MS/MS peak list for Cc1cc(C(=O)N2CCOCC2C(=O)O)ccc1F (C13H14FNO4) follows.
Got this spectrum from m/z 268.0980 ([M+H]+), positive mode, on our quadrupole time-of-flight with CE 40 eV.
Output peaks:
83.0294 = 82; 109.0454 = 740; 137.0401 = 1000
Collision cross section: 157.6
